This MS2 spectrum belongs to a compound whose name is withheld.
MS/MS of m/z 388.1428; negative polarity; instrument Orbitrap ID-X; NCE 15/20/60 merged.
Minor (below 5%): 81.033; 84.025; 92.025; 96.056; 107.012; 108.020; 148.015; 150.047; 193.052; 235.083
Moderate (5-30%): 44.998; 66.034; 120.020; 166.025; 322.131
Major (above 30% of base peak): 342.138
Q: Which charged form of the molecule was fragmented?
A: [M+HCOO]-
Q: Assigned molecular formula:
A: C14H19F2N5O3
Q: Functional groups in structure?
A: amide, urea, morpholine, pyrrolidine, pyrazole
Q: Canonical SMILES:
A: O=C(Cn1cc(NC(=O)N2CCC(F)(F)C2)cn1)N1CCOCC1
